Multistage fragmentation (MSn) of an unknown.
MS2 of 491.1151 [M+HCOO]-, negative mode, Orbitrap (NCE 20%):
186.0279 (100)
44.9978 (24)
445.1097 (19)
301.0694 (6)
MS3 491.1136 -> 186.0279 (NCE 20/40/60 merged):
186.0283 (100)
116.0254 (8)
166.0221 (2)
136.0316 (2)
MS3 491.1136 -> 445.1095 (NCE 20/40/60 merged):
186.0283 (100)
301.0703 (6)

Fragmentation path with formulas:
C23H16F5N4O3- -(C16H13F2NO3)-> C7H3F3N3-
C23H16F5N4O3- -(CH2O2)-> C22H14F5N4O-
FORMULA	C22H15F5N4O
SMILES	O=C(NCc1ccc(F)cc1F)c1ccc(Cn2c(C(F)(F)F)nc3cccnc32)cc1
NAME	N-[(2,4-DIFLUOROPHENYL)METHYL]-4-{[2-(TRIFLUOROMETHYL)-3H-IMIDAZO[4,5-B]PYRIDIN-3-YL]METHYL}BENZAMIDE
